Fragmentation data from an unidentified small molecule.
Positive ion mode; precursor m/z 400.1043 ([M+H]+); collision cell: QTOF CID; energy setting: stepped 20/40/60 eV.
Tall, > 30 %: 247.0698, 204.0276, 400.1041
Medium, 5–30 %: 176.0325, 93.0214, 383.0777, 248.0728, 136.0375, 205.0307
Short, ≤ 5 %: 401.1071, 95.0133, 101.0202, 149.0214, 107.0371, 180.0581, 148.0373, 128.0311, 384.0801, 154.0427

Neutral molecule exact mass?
399.0961
What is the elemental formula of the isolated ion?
C18H18ClF3N3O2+
Major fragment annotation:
383.0777 C18H15ClF3N2O2+, 204.0276 C8H5F3NO2+, 176.0325 C7H5F3NO+
Assign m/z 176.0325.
C7H5F3NO+
Losses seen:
H3N (ammonia) to 383.0777
Which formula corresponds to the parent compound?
C18H17ClF3N3O2
Calc. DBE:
10
Q: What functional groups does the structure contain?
amide, secondary amine, benzene ring, pyridine, piperazine, trifluoromethyl, aryl chloride
Elucidated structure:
O=C(c1ccc(OCC(F)(F)F)nc1)N1CCNCC1c1cccc(Cl)c1
